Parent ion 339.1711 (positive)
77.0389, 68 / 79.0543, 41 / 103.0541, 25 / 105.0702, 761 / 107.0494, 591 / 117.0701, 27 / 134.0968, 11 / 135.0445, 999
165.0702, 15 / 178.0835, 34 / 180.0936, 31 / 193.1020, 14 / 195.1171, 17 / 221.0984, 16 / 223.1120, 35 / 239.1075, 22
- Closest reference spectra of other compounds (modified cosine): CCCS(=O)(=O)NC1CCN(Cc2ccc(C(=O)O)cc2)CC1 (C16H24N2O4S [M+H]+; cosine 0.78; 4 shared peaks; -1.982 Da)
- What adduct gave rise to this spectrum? [M+H]+
- What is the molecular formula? C20H22N2O3
- Key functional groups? carboxylic acid, lactam, secondary amine, benzene ring
- Please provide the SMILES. Cc1ccc(CN2CCC(NCc3ccc(C(=O)O)cc3)C2=O)cc1
- Instrument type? Bruker timsTOF Pro 2
- CE: 40 eV
- CCS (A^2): 192.7
